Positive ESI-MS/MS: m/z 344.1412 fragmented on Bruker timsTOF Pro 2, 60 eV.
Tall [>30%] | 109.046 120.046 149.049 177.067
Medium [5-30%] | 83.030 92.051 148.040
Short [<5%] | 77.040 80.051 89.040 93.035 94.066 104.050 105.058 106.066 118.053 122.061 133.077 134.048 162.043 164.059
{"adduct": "[M+H]+", "formula": "C18H18FN3O3", "smiles": "CN(Cc1ccc(F)cc1)C(=O)CNc1ccc2oc(=O)n(C)c2c1"}
